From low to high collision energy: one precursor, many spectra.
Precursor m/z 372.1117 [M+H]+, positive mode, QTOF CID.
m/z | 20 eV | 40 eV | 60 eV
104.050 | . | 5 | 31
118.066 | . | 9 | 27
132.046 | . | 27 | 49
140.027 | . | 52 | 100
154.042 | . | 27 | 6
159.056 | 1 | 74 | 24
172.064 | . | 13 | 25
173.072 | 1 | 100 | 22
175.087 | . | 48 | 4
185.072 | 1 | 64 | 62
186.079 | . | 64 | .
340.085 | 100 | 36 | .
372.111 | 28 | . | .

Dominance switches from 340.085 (C18H15ClN3O2+) to 140.027 (C7H7ClN+) across the collision energy range.
Q: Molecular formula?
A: C19H18ClN3O3
Q: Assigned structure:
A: c1(COC)nc2cc(NC3CCN(c4ccc(Cl)cc4)C3=O)ccc2o1
